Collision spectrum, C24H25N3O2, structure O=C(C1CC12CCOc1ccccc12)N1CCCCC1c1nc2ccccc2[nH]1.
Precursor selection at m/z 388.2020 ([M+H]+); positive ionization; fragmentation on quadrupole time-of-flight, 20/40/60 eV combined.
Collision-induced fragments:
(84.081 52) [C5H10N+] (91.055 6) [C7H7+] (115.055 10) [C9H7+] (119.061 67) [C7H7N2+] (129.070 3) [C10H9+] (131.051 7) [C9H7O+] (131.086 12) [C10H11+] (133.074 6) (141.070 21) [C11H9+] (143.050 3) [C10H7O+] (144.057 15) [C8H6N3+] (159.081 20) [C11H11O+] (168.058 2) [C10H6N3+] (169.066 14) [C12H9O+] (185.108 8) [C12H13N2+] (187.076 59) [C12H11O2+] (202.135 42) [C12H16N3+] (370.191 4) [C24H24N3O+] (388.203 100) [C24H26N3O2+]
CCS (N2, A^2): 195.0
